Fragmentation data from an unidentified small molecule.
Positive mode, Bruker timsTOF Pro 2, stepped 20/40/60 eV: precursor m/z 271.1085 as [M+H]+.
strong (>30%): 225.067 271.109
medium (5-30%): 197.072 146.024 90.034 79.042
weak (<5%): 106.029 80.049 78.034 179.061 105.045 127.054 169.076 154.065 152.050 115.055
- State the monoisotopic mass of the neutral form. 270.1004
- Give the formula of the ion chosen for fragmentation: C15H15N2O3+
- Which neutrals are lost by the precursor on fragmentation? C2H6O (ethanol) to 225.067; C3H6O2 (C3H6O2 (methyl acetate or propionic acid)) to 197.072
- Empirical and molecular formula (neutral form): C15H14N2O3
- Notes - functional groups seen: ester; amide; benzene ring; pyridine
- Deduced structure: CCOC(=O)c1ccccc1NC(=O)c1ccncc1
